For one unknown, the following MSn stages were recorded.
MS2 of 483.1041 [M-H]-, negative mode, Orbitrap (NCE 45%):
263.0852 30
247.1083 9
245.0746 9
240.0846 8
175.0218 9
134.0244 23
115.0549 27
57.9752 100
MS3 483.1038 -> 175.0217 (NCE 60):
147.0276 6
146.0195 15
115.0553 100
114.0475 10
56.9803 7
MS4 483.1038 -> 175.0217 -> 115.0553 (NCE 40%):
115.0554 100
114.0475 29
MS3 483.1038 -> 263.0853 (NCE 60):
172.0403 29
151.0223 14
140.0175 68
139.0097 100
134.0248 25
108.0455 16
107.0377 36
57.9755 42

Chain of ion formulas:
C24H23N2O5S2- -(C11H8O3S)-> C13H15N2O2S-
- Molecular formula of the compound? C24H24N2O5S2
- Candidate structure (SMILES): Cc1ccc(C=C2SC(=S)N(CCCCCC(=O)Nc3ccc(C(=O)O)c(O)c3)C2=O)cc1
